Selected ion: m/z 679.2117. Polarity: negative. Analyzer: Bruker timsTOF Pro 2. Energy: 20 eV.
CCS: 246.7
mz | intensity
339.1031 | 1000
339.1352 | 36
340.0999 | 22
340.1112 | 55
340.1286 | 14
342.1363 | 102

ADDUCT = [2M-H]-
FORMULA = C15H20N2O5S
PRECURSOR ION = C30H39N4O10S2-
